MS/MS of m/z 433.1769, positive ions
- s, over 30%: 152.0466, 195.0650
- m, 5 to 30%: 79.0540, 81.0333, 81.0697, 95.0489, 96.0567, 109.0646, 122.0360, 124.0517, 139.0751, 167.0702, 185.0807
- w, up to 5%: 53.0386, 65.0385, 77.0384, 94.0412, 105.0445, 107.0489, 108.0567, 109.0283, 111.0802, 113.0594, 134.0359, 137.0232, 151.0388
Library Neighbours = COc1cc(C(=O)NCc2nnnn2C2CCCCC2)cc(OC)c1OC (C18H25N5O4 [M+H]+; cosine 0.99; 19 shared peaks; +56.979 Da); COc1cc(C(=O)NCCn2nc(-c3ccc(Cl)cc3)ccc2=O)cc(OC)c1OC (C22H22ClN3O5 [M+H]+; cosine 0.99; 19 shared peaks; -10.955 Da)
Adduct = [M+H]+
Neutral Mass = 432.1697
Candidate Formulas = C22H25FN2O6 (-0.1 ppm), C14H26F6N2O6 (+0.3 ppm), C14H24N8O8 (-4.8 ppm); 93 CHNOPSFCl formulas within 5 ppm
Formula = C22H25FN2O6
Groups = ester; amide; methoxy; aniline nitrogen; benzene ring; piperazine; aryl fluoride
Smiles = C1CN(C(=O)COC(=O)c2cc(OC)c(OC)c(OC)c2)CCN1c1ccccc1F
Name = 2-[4-(2-FLUOROPHENYL)PIPERAZIN-1-YL]-2-OXOETHYL 3,4,5-TRIMETHOXYBENZOATE
Instrument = Orbitrap ID-X
Collision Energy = 60% (normalized)
